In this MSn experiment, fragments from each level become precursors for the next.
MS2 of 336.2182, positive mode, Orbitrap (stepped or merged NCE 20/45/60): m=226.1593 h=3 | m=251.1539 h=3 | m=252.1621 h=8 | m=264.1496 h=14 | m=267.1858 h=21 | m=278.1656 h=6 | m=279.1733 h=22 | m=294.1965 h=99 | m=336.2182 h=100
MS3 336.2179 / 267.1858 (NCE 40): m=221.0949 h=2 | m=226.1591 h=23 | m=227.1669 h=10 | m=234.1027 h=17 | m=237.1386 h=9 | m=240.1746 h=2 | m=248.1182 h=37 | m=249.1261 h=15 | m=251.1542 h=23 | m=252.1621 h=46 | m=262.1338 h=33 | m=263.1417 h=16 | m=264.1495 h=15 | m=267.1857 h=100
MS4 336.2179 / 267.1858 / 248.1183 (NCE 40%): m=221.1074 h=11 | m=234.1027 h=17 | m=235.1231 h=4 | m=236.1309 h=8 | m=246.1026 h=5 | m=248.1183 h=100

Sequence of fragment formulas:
C20H26N5+, minus C2H3N3 gives C18H23N2+
adduct	[M+H]+
formula	C20H25N5
smiles	CC(C)(C)c1ccnc(-c2cc(C(C)(C)C)cc(C(N)=NC#N)n2)c1
